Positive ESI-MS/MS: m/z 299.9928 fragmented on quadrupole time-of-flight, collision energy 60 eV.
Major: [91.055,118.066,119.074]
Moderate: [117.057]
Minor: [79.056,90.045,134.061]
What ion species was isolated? [M+H]+. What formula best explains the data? C12H10ClNO2S2. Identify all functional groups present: aniline nitrogen, sulfonamide, benzene ring, thiophene, aryl chloride. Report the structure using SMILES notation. O=S(=O)(c1ccc(Cl)s1)N1CCc2ccccc21.
